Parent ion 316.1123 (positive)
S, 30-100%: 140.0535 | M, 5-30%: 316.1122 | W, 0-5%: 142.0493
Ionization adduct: [M+H]+
Formulas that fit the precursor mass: C16H17N3O2S (+2.8 ppm), C8H22ClN7S2 (-5.2 ppm), C12H23ClFNO3S (-6.7 ppm); 49 CHNOPSFCl formulas within 10 ppm
Formula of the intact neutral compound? C16H17N3O2S
Q: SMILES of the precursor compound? CCc1nc(C(C)NC(=O)COc2ccccc2C#N)cs1
Which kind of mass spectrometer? Bruker timsTOF Pro 2
Energy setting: 20 eV
CCS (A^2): 170.3
